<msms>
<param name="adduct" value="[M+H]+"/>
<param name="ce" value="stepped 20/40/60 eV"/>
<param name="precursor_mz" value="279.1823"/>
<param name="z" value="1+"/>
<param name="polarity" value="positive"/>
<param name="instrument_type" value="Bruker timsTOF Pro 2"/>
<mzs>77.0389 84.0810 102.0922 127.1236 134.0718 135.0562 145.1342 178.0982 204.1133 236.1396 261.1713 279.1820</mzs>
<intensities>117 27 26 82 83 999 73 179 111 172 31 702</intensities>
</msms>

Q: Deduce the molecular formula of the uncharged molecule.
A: C14H22N4O2
Q: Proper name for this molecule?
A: 1-(4-{1H,4H,5H,6H-cyclopenta[c]pyrazole-3-carbonyl}piperazin-1-yl)propan-2-ol
Q: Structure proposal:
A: CC(O)CN1CCN(C(=O)c2n[nH]c3c2CCC3)CC1
